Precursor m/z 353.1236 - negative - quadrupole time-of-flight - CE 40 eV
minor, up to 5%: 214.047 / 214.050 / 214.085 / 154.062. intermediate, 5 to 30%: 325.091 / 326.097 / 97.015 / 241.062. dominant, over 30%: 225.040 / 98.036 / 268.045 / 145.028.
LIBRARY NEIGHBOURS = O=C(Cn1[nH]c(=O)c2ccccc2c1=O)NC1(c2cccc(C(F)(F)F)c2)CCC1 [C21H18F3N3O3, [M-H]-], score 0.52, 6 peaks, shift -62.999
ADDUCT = [M-H]-
CANDIDATE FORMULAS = C11H20F6N4S (-1.2 ppm), C16H17F3N4O2 (+1.5 ppm), C13H21F3N4O2S (-8.1 ppm), C11H15F5N8 (-8.8 ppm); 84 CHNOPSFCl formulas within 10 ppm
FORMULA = C16H17F3N4O2
FRAGMENTS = 326.097 C14H13F3N4O2-, 325.091 C14H12F3N4O2-, 214.085 C11H11F3N-, 214.050 C10H7F3NO-, 145.028 C7H4F3-, 98.036 C3H4N3O-
SMILES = Cn1cnn(CC(=O)NC2(c3cccc(C(F)(F)F)c3)CCC2)c1=O
